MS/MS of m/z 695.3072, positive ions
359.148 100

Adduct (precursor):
[2M+Na]+
Which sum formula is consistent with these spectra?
C19H20N4O2
What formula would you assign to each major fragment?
359.148 C19H20N4NaO2+
MS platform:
Bruker timsTOF Pro 2
CE:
stepped 20/40/60 eV
CCS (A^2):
255.4
